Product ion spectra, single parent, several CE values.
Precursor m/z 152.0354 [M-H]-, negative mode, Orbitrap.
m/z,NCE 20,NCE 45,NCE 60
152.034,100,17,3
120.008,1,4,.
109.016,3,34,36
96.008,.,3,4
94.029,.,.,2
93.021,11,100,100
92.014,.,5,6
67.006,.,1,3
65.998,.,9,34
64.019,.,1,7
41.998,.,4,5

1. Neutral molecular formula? C7H7NO3
2. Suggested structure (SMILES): COC(=O)c1ccc(O)cn1
